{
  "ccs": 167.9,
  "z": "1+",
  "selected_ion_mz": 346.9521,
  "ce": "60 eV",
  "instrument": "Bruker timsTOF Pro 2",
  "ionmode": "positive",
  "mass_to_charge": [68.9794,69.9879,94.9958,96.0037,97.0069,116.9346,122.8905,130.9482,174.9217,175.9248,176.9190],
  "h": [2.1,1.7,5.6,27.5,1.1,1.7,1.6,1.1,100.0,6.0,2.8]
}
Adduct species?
[M+H]+
Interpreted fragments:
174.9217 C5H4BrS+, 96.0037 C5H4S+, 94.9958 C5H3S+
The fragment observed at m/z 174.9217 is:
C5H4BrS+
Give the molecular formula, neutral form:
C11H11BrN2O2S2
Which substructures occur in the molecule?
carboxylic acid; tertiary amine; thiophene; thiazole; aryl bromide
Proposed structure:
CN(Cc1cc(Br)cs1)Cc1nc(C(=O)O)cs1
